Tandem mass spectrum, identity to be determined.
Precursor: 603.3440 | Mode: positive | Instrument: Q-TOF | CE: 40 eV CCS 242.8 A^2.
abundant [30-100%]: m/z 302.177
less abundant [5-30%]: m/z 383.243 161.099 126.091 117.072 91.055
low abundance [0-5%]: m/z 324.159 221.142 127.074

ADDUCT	[2M+H]+
FORMULA	C18H23NO3
SMILES	C=CC(CC(=O)NC1CCC(C(=O)O)CC1)c1ccccc1
